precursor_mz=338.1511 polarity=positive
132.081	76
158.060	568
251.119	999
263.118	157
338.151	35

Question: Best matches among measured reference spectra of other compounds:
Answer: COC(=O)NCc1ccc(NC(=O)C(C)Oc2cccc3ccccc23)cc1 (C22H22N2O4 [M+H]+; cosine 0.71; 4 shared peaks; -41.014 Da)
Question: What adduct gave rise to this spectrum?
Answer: [M+H]+
Question: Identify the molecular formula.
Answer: C19H19N3O3
Question: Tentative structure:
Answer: COC(=O)NCc1ccc(NC(=O)c2cccc3c2ccn3C)cc1
Question: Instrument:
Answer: Bruker timsTOF Pro 2
Question: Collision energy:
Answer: 20 eV
Question: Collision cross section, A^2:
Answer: 187.3
